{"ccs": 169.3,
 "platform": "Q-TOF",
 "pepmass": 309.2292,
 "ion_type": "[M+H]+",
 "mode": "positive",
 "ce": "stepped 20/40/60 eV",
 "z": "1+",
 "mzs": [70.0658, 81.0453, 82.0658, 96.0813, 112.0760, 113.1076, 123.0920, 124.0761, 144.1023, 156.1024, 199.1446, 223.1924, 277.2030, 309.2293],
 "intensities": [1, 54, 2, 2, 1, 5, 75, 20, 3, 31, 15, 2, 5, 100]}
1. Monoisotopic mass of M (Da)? 308.2212
2. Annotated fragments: 199.1446 C10H19N2O2+; 156.1024 C8H14NO2+; 124.0761 C7H10NO+; 123.0920 C7H11N2+; 81.0453 C4H5N2+
3. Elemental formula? C16H28N4O2
4. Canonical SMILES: CC(C)n1ccnc1CN1CCCN(C(=O)CCOC)CC1
